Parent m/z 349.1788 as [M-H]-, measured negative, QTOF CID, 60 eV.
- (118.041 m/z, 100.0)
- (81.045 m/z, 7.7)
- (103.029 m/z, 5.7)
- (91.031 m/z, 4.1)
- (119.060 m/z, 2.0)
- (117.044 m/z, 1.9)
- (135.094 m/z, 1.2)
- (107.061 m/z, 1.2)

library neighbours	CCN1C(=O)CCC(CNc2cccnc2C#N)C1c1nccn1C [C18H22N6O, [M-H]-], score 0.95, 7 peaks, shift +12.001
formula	C19H22N6O
fragments	118.041 C6H4N3-, 103.029 C6H3N2-, 91.031 C5H3N2-, 81.045 C4H5N2-
groups	lactam; nitrile; pyridine; imidazole
smiles	Cn1ccnc1C1C(CNc2cccnc2C#N)CCC(=O)N1C1CC1
